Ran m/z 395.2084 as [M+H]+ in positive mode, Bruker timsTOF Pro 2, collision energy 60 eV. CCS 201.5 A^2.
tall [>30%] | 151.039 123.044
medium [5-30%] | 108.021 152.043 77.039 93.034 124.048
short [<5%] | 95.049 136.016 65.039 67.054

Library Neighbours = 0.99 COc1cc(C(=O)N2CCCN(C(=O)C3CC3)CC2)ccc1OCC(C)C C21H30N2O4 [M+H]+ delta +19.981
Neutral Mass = 394.2005
Candidate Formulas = C22H26N4O3 (+1.6 ppm), C14H30F4N4O2S (-3.6 ppm), C17H27ClN8O (+3.8 ppm), C14H27FN6O6 (+8.9 ppm); 72 CHNOPSFCl formulas within 10 ppm
Formula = C22H26N4O3
Groups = amide, methoxy, benzene ring, pyridine, piperidine
Smiles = COc1cc(C(=O)N2CCC(c3nnc4ccccn34)CC2)ccc1OC(C)C
